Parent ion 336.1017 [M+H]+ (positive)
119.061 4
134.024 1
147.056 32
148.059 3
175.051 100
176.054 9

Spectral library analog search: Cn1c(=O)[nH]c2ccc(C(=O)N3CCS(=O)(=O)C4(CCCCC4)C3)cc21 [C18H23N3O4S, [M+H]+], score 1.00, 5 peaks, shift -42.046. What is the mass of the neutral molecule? 335.0940. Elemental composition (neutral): C15H17N3O4S. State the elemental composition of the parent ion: C15H18N3O4S+. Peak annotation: 175.051 C9H7N2O2+; 147.056 C8H7N2O+; 119.061 C7H7N2+. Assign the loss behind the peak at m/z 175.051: C6H11NO2S. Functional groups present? amide, sulfone, pyrrolidine, furan, pyrazole. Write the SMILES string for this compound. Cn1cc(C(=O)N2CC3CS(=O)(=O)CC3C2)c(-c2ccoc2)n1. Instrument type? Bruker timsTOF Pro 2. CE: 40 eV. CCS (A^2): 174.6.
